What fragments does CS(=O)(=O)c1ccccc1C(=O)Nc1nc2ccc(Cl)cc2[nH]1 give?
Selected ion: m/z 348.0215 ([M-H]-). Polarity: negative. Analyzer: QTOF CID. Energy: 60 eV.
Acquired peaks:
1) 232.0599 (3)
2) 232.0480 (6)
3) 192.0019 (8)
4) 191.9967 (33)
5) 180.9971 (37)
6) 166.0177 (100)
7) 156.0209 (9)
8) 130.0415 (14)
9) 108.0041 (6)
10) 63.9628 (8)
Ion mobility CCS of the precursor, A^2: 178.2
